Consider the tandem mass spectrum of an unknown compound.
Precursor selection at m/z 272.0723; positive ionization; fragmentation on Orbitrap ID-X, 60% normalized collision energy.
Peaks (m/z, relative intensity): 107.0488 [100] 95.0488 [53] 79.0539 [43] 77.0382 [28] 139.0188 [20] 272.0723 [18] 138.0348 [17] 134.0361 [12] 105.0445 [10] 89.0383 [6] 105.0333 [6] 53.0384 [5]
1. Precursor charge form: [M+H]+
2. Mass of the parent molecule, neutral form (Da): 271.0645
3. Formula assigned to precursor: C15H11FNO3+
4. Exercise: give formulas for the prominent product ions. 95.0488 C6H7O+, 77.0382 C6H5+
5. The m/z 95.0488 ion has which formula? C6H7O+
6. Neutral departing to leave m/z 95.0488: C9H4FNO2
7. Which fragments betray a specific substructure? 77.0382 = phenyl
8. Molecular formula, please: C15H10FNO3
9. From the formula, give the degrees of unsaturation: 11
10. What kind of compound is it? Oxazoles
11. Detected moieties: phenol, benzene ring, aryl fluoride
12. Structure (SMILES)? c1c(-c2nc3cc(O)cc(C=C)c3o2)ccc(O)c1F
13. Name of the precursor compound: Prinaberel
